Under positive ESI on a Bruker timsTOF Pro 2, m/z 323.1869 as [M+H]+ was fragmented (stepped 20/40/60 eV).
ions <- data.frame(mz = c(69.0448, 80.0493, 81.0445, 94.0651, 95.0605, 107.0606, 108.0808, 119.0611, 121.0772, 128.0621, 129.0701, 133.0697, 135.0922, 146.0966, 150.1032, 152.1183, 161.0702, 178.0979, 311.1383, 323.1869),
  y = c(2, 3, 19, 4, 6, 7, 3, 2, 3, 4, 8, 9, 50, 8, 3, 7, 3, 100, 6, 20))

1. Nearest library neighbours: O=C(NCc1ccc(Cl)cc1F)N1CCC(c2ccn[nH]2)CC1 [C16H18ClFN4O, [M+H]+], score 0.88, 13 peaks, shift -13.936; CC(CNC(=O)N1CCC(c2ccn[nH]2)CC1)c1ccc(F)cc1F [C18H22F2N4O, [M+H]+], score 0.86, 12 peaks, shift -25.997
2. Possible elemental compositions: C19H22N4O (+0.8 ppm), C9H20F2N10O (+2.1 ppm), C14H22F4N4 (+4.9 ppm), C11H23FN6O4 (+9.8 ppm); 26 CHNOPSFCl formulas within 10 ppm
3. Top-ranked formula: C19H22N4O
4. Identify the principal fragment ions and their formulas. 178.0979 C9H12N3O+, 146.0966 C10H12N+, 135.0922 C8H11N2+, 129.0701 C10H9+, 81.0445 C4H5N2+
5. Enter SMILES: O=C(NC1C2Cc3ccccc3C21)N1CCC(c2ccn[nH]2)CC1
